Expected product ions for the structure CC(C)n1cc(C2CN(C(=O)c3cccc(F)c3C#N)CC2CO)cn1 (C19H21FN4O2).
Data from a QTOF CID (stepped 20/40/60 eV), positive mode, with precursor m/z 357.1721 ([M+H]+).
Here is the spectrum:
80.050;54
81.046;101
106.066;76 "C7H8N+"
107.061;107
120.025;146 "C7H3FN+"
121.077;92 "C7H9N2+"
133.076;266 "C8H9N2+"
148.021;777 "C8H3FNO+"
165.046;101 "C8H6FN2O+"
177.046;85 "C9H6FN2O+"
297.115;75 "C16H14FN4O+"
315.126;330 "C16H16FN4O2+"
357.173;1000 "C19H22FN4O2+"
CCS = 181.4
